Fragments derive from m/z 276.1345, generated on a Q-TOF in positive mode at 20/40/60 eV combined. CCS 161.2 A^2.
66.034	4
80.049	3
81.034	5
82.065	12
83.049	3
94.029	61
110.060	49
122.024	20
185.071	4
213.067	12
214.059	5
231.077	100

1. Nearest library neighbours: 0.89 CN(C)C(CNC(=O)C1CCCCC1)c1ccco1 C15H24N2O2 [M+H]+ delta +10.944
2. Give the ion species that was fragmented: [M+H]+
3. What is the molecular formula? C14H17N3O3
4. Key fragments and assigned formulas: 231.077 C12H11N2O3+, 122.024 C6H4NO2+, 110.060 C6H8NO+, 94.029 C5H4NO+, 82.065 C5H8N+
5. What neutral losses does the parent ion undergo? C2H7N (dimethylamine or ethylamine) to 231.077
6. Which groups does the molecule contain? amide; tertiary amine; pyridine; furan
7. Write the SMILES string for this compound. CN(C)C(CNC(=O)c1ncccc1O)c1ccco1
8. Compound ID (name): N-[2-(dimethylamino)-2-(furan-2-yl)ethyl]-3-hydroxypyridine-2-carboxamide
